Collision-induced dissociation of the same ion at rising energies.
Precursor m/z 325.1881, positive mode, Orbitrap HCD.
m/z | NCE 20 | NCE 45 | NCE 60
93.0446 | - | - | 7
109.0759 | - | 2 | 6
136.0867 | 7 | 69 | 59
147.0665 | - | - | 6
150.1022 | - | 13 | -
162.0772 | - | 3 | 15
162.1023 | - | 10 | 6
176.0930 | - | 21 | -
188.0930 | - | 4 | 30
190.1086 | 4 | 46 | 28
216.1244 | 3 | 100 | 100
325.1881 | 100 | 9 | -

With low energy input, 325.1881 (C16H21N8+) is the prominent product ion; with high energy input, 216.1244 (C11H14N5+) is.
Q: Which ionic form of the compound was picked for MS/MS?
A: [M+H]+
Q: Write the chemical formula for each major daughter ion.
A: 216.1244 C11H14N5+, 190.1086 C9H12N5+, 188.0930 C9H10N5+, 176.0930 C8H10N5+, 162.0772 C7H8N5+, 150.1022 C8H12N3+, 136.0867 C7H10N3+
Q: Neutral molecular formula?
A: C16H20N8
Q: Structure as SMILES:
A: c1cc(N2CCN(c3ncnc4c3ncn4CC)CC2)nc(C)n1
